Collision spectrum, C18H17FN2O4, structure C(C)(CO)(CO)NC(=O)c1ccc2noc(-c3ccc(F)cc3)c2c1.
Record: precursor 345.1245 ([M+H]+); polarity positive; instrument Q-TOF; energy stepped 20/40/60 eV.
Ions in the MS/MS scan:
strong (>30%): 157.046 184.056 [C12H7FN+] 240.046 [C14H7FNO2+]
medium (5-30%): 88.076 [C4H10NO+] 158.044 212.051 [C13H7FNO+] 327.115 [C18H16FN2O3+] 345.125 [C18H18FN2O4+]
CCS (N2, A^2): 186.0
